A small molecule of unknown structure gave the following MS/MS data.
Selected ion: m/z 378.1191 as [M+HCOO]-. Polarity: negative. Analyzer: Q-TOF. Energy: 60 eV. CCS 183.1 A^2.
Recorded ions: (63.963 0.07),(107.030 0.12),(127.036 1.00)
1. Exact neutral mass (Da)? 333.1210
2. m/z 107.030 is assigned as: C7H4F-
3. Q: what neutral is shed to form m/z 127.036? C9H17NO5S
4. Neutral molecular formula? C15H21F2NO3S
5. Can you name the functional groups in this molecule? amide; benzene ring; aryl fluoride
6. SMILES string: CC(C)(C)N(CCS(C)(=O)=O)C(=O)Cc1ccc(F)c(F)c1
